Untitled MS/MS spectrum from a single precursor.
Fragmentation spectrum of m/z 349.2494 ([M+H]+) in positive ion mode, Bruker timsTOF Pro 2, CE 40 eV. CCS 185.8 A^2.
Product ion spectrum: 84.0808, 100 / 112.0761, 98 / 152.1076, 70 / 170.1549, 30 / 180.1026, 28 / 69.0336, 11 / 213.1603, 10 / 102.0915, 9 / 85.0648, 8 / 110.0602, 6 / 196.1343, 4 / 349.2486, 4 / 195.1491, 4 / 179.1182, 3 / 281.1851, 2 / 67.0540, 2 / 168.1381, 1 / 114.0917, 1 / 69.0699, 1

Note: [M+H]+ assumed; M = 349.2494 - 1.0073 = 348.2421 Da.
17 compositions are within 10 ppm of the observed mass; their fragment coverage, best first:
C20H32N2O3 +2.4 ppm, 100%
C13H32N8OS +0.4 ppm, 99%
C14H33N6O2P +5.3 ppm, 92%
C20H32N2O3 accounts for the largest share of fragment intensity and is selected (+2.4 ppm, RDBE 6).
Given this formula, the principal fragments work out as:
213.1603 C11H21N2O2+, loss of C9H12O
180.1026 C10H14NO2+, loss of C10H19NO
170.1549 C10H20NO+, loss of C10H13NO2
152.1076 C9H14NO+, loss of C11H19NO2
112.0761 C6H10NO+, loss of C14H23NO2
102.0915 C5H12NO+, loss of C15H21NO2
85.0648 C5H9O+, loss of C15H24N2O2
84.0808 C5H10N+, loss of C15H23NO3; tetrahydropyridinium (piperidine type)
69.0336 C4H5O+, loss of C16H28N2O2
Substructure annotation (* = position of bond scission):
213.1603 *N1CCCC(C(=O)N(*)CC2CCCO2)C1
180.1026 *C(=O)C1CCCN(C(=O)C2CC2)C1
170.1549 *N(CC1CCCO1)C1CCCC1
152.1076 *C1CCCN(C(=O)C2CC2)C1
Answer: N-cyclopentyl-1-cyclopropanecarbonyl-N-[(oxolan-2-yl)methyl]piperidine-3-carboxamide; C20H32N2O3; C1CC1C(=O)N1CCCC(C(=O)N(CC2CCCO2)C2CCCC2)C1
No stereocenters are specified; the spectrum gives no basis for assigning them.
